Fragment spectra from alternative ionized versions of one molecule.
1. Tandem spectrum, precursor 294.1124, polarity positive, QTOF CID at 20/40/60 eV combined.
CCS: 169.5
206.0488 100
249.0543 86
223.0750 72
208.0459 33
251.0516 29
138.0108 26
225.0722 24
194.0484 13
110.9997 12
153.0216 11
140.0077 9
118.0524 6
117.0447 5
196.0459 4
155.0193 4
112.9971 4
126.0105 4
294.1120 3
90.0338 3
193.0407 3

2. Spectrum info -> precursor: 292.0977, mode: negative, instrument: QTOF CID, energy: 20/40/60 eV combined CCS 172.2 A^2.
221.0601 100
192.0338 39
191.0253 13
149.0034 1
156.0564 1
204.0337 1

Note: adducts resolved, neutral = 293.1051 from 294.1124 as [M+H]+, 293.1050 from 292.0977 as [M-H]-.
1. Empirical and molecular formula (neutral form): C13H16ClN5O
2. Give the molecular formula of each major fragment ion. from the [M+H]+ precursor, 249.0543 C11H10ClN4O+; 223.0750 C10H12ClN4+; 206.0488 C10H9ClN3+; 194.0484 C9H9ClN3+; 110.9997 C6H4Cl+
3. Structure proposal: N(CCc1nc(-c2ccc(Cl)cc2)n[nH]1)C(=O)NCC
